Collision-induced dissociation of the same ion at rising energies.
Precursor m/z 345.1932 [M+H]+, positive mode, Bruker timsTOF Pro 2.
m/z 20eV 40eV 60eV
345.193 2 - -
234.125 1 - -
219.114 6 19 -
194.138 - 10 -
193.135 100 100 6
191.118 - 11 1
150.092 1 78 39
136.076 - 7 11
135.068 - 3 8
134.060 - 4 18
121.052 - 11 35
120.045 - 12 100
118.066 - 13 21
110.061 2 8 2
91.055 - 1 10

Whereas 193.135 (C11H17N2O+) is the most intense fragment under gentle conditions, 120.045 (C7H6NO+) prevails under harsh ones.
{"fragments": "219.114 C12H15N2O2+; 193.135 C11H17N2O+; 191.118 C11H15N2O+; 150.092 C9H12NO+; 136.076 C8H10NO+; 134.060 C8H8NO+; 120.045 C7H6NO+; 118.066 C8H8N+", "formula": "C18H24N4O3", "smiles": "COc1ccccc1N1CCN(C(=O)NCc2c(C)noc2C)CC1", "name": "N-[(3,5-dimethyl-1,2-oxazol-4-yl)methyl]-4-(2-methoxyphenyl)piperazine-1-carboxamide"}
